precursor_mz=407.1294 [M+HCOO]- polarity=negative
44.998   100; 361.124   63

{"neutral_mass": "362.1310", "candidate_formulas": "C18H20ClFN4O (+0.6 ppm), C17H20FN4O2P (+1.1 ppm), C17H27ClO4S (-1.8 ppm), C9H24FN6O4PS (+2.9 ppm); 52 CHNOPSFCl formulas within 5 ppm", "formula": "C18H20ClFN4O", "fragments": "361.124 C18H19ClFN4O-", "groups": "amide; aniline nitrogen; benzene ring; pyrrolidine; pyrazole; aryl fluoride; aryl chloride", "smiles": "C(=O)(NC1CCN(c2ccc(Cl)c(F)c2)C1)c1cnn(C)c1C1CC1", "name": "N-[1-(4-chloro-3-fluorophenyl)pyrrolidin-3-yl]-5-cyclopropyl-1-methyl-1H-pyrazole-4-carboxamide", "instrument": "Orbitrap ID-X", "collision_energy": "15% (normalized)"}
